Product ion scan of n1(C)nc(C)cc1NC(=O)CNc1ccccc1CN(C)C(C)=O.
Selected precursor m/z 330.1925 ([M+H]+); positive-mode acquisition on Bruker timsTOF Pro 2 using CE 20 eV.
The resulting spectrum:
[71.0605 | 2; 106.0660 | 5; 112.0874 | 5; 124.0878 | 21; 134.0611 | 3; 138.0667 | 2; 150.0674 | 3; 226.0982 | 100; 229.1451 | 24; 257.1403 | 88; 312.1812 | 5; 330.1927 | 6]
Ion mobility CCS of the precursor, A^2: 179.5
